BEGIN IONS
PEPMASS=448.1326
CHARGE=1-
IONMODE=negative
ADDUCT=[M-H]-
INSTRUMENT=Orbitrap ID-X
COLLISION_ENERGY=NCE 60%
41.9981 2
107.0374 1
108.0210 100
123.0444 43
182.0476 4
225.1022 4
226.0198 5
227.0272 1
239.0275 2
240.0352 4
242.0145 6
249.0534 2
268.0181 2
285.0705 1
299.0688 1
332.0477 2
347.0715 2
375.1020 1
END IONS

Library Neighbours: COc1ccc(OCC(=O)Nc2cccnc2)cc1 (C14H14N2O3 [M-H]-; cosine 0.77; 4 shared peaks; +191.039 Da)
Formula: C24H23N3O4S
Precursor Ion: C24H22N3O4S-
Groups: amide, lactam, methoxy, benzene ring, pyridine
Smiles: COc1ccccc1OCC(=O)Nc1ccc2c(c1)Sc1ncccc1C(=O)N2C(C)C
